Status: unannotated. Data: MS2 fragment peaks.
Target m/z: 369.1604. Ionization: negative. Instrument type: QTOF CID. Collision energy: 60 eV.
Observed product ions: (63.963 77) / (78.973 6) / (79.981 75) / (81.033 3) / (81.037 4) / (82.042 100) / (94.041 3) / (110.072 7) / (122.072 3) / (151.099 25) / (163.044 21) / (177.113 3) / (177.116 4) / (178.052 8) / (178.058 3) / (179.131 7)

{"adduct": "[M-H]-", "neutral_mass": "370.1675", "precursor_ion": "C16H25N4O4S-", "fragments": "163.044 C6H11O3S-; 151.099 C7H11N4-; 82.042 C3H4N3-; 79.981 H2NO2S-; 63.963 O2S-", "formula": "C16H26N4O4S", "rdbe": "6", "groups": "lactam, sulfonamide, pyrazole", "smiles": "O=S(=O)(CCC1CCCO1)NC1CCCN(c2ccnn2CC)C1=O"}
